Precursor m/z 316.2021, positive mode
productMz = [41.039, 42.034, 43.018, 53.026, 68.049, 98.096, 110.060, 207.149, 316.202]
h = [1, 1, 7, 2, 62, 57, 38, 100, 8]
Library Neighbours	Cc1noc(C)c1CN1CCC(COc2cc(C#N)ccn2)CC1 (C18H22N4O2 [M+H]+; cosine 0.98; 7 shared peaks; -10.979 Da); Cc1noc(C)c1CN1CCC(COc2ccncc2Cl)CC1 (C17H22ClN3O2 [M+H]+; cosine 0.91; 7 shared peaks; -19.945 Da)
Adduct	[M+H]+
Neutral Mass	315.1947
Formula	C18H25N3O2
Fragments	207.149 C12H19N2O+; 98.096 C6H12N+; 68.049 C4H6N+
Groups	tertiary amine, pyridine, piperidine
Smiles	Cc1cccnc1OCC1CCN(Cc2c(C)noc2C)CC1
Instrument	Orbitrap ID-X, MSn scans merged into one pseudo-MS2
Collision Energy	stepped or merged NCE 15/20/40/60
